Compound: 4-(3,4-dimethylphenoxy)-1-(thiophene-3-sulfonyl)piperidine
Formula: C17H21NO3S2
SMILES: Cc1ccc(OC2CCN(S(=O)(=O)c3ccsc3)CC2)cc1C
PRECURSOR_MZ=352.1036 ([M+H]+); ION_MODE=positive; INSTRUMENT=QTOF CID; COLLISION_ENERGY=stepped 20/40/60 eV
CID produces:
352.1041 83
230.0309 60
175.9839 68
146.9571 100
123.0805 5
122.0730 6
107.0496 5
98.9904 10
84.0813 49
82.9955 23
82.0656 9
76.9520 4
